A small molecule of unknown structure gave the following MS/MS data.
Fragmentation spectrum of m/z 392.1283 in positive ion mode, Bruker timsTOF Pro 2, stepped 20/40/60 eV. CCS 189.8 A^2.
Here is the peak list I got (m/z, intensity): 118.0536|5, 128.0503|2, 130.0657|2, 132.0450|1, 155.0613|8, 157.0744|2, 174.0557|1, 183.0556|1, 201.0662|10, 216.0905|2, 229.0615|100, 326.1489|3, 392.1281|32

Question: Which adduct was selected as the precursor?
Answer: [M+H]+
Question: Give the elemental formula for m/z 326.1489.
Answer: C18H20N3O3+
Question: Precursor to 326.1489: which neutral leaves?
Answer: H2O2S
Question: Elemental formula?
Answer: C18H21N3O5S
Question: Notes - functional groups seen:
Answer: carboxylic acid, amide, benzene ring, pyrazole
Question: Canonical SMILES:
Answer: CCN(C(=O)c1ccc(-n2ncc(C(=O)O)c2C)cc1)C1CCS(=O)(=O)C1
Question: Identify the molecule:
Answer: 1-{4-[(1,1-dioxo-1lambda6-thiolan-3-yl)(ethyl)carbamoyl]phenyl}-5-methyl-1H-pyrazole-4-carboxylic acid
